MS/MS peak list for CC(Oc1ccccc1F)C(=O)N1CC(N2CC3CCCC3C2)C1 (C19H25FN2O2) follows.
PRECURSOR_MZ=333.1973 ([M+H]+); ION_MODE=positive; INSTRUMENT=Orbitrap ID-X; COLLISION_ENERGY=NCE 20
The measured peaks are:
intense (above 30% of base peak): 150.1276 [C10H16N+] 333.1971 [C19H26FN2O2+]
moderate (5-30%): 124.1119 [C8H14N+]
faint (below 5%): 222.1727 [C13H22N2O+] 249.1515
